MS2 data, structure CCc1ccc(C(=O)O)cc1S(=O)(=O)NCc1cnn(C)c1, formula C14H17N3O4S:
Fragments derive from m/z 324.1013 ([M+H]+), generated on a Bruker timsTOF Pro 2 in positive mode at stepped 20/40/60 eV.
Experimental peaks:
30-100%: 95.061 [C5H7N2+],306.091 [C14H16N3O3S+],324.102 [C14H18N3O4S+]
5-30%: 83.061 [C4H7N2+],103.055 [C8H7+],105.070 [C8H9+],110.072 [C5H8N3+]
0-5%: 131.050 [C9H7O+]
Ion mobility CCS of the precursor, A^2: 165.0
